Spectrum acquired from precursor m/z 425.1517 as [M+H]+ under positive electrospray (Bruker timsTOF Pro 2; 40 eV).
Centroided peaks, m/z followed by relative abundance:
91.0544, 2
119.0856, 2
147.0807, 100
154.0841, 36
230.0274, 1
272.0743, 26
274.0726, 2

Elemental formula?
C21H23F3N2O2S
Structure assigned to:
4-(propan-2-yl)-N-{3-[3-(trifluoromethyl)piperidine-1-carbonyl]thiophen-2-yl}benzamide
Connectivity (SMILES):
CC(C)c1ccc(C(=O)Nc2sccc2C(=O)N2CCCC(C(F)(F)F)C2)cc1
